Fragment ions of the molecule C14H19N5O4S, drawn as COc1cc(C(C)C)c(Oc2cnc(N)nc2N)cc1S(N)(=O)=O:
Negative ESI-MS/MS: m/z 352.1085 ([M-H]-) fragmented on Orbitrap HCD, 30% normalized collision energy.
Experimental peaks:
#1 161.024 | 30
#2 240.088 | 24
#3 256.096 | 58 "C13H12N4O2-"
#4 295.048 | 44
#5 295.052 | 25
#6 304.050 | 72 "C12H10N5O3S-"
#7 319.074 | 44 "C13H13N5O3S-"
#8 320.081 | 615 "C13H14N5O3S-"
#9 321.065 | 155 "C13H13N4O4S-"
#10 337.084 | 999 "C13H15N5O4S-"
#11 352.108 | 54 "C14H18N5O4S-"
